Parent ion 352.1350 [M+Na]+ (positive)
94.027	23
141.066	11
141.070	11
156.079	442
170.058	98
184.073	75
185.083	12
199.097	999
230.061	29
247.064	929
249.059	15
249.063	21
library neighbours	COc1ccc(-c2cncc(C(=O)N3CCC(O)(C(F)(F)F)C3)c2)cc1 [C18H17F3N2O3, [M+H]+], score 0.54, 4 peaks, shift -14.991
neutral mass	329.1449
candidate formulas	C19H23NO2S (+2.5 ppm), C12H20FN7OS (+7.2 ppm), C14H21F2N5S (-8.5 ppm), C15H27Cl2F2N (-9.4 ppm); 44 CHNOPSFCl formulas within 10 ppm
formula	C19H23NO2S
smiles	Cc1ccc(CS(=O)CC(=O)NCCc2ccccc2C)cc1
name	N-[2-(2-methylphenyl)ethyl]-2-[(4-methylphenyl)methanesulfinyl]acetamide
instrument	Bruker timsTOF Pro 2
collision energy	40 eV
ccs	179.3
